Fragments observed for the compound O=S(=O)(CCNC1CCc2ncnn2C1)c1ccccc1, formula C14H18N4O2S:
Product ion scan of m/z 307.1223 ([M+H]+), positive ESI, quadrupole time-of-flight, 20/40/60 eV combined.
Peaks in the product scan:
[[307.1236, 100]|[122.0716, 51]|[96.0562, 13]|[224.0745, 12]|[82.0657, 7]|[186.0585, 5]|[68.0501, 4]|[77.0394, 4]|[80.0503, 3]|[212.0743, 3]|[141.0007, 2]|[120.0559, 2]|[95.0607, 2]]
CCS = 166.7
